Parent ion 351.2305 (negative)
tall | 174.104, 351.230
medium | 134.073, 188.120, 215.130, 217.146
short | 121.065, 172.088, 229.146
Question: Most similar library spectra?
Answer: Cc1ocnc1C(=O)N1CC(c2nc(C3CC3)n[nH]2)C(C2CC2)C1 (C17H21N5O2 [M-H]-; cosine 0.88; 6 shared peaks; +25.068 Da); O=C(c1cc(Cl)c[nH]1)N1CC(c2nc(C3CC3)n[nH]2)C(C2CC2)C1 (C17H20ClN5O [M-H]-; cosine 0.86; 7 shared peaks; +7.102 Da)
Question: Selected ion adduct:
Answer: [M-H]-
Question: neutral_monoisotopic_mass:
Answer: 352.2375
Question: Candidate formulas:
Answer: C20H28N6 (+0.7 ppm), C19H32F4O (-3.3 ppm), C12H29FN8O3 (+8.8 ppm); 27 CHNOPSFCl formulas within 10 ppm
Question: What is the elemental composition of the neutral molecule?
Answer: C20H28N6
Question: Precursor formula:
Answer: C20H27N6-
Question: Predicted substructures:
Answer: tertiary amine; pyrrolidine; pyrazole
Question: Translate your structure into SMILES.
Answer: c1cc(CN2CC(c3nc(C4CC4)n[nH]3)C(C3CC3)C2)n(CC2CC2)n1
Question: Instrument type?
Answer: Bruker timsTOF Pro 2
Question: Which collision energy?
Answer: 40 eV
Question: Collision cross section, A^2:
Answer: 190.8
